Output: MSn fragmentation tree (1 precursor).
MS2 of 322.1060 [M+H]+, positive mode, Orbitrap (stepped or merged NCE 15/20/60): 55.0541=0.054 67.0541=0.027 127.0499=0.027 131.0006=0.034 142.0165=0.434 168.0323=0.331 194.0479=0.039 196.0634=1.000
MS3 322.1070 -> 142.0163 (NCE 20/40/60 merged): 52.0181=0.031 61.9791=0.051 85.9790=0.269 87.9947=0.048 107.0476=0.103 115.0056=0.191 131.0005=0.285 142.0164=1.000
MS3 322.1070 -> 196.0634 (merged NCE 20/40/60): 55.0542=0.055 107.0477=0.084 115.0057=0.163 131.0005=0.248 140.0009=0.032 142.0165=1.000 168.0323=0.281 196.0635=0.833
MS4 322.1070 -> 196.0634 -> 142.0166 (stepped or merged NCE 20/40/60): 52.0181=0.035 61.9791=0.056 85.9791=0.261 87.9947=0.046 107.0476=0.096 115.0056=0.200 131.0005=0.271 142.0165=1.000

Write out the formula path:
C14H17ClN5O2+ -(C9H12N2O2)-> C5H5ClN3+
C14H17ClN5O2+ -(C5H6N2O2)-> C9H11ClN3+ -(C4H6)-> C5H5ClN3+
{"formula": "C14H16ClN5O2", "smiles": "COc1cnc(OC2CCN(c3ncc(Cl)cn3)CC2)nc1", "name": "5-chloro-2-{4-[(5-methoxypyrimidin-2-yl)oxy]piperidin-1-yl}pyrimidine"}
